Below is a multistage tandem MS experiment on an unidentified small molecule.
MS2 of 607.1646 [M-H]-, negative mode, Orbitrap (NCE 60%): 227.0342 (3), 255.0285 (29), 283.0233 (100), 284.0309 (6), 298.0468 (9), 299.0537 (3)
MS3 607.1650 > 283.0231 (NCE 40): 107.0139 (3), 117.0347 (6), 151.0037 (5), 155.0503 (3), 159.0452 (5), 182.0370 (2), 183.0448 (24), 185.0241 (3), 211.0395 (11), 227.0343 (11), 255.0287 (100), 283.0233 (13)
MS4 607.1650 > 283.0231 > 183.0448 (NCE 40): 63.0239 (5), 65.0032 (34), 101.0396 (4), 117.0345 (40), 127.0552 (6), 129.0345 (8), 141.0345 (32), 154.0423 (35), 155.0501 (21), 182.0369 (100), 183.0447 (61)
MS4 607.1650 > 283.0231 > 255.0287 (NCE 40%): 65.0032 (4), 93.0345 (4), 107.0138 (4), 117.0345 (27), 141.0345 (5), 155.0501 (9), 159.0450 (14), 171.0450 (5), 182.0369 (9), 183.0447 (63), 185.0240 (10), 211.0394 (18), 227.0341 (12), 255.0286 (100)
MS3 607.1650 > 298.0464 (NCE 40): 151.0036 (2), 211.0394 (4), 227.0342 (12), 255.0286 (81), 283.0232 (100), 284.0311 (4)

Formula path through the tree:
C28H31O15- -(C13H24O9)-> C15H7O6- -(CO)-> C14H7O5-
C28H31O15- -(C12H21O9)-> C16H10O6-
Formula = C28H32O15
Class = Flavonoid glycosides
Np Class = Shikimates and Phenylpropanoids > Flavonoids > Flavonols
Smiles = COc1ccc(-c2oc3cc(OC4OC(C)C(O)C(O)C4O)cc(O)c3c(=O)c2OC2OC(CO)C(O)C(O)C2O)cc1
Reported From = Asplenium bulbiferum
